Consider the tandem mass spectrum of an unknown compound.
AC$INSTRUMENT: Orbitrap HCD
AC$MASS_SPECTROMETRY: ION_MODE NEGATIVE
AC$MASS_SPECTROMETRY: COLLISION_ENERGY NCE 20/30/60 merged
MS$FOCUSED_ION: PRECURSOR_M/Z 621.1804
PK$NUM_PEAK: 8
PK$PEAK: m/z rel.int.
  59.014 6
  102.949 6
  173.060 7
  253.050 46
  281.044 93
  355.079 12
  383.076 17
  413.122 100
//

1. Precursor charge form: [M+HCOO]-
2. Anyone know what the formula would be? C28H32O13
3. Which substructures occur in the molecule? lactone; alcohol; methoxy; glycoside; benzene ring
4. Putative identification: (-)-beta-Peltatin-5-o-beta-D-glucopyranoside
5. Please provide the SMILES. COc1cc(C2c3cc4c(c(OC5OC(CO)C(O)C(O)C5O)c3CC3COC(=O)C32)OCO4)cc(OC)c1OC
